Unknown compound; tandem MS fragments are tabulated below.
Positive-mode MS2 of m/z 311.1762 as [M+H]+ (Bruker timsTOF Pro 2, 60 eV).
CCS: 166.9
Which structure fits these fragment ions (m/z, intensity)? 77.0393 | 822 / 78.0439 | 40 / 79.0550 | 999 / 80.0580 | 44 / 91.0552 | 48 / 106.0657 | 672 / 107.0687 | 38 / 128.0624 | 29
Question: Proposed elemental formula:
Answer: C19H22N2O2
Question: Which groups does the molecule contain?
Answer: amide, methoxy, benzene ring, pyridine
Question: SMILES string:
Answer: CCc1cccc(C(=O)N2CCc3ccc(OC)cc3CC2)n1
